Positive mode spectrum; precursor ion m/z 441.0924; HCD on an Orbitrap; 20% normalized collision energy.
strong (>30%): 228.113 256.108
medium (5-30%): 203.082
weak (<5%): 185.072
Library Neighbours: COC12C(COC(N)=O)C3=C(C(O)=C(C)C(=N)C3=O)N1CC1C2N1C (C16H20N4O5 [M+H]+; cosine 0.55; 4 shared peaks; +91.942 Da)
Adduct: [M+H]+
Neutral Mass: 440.0848
Formula: C21H21BrN4O2
Fragments: 256.108 C14H14N3O2+; 228.113 C13H14N3O+; 203.082 C11H11N2O2+
Smiles: Cc1cc(Br)ccc1NC(=O)CN(C)C(=O)c1cc(Cc2ccccc2)[nH]n1
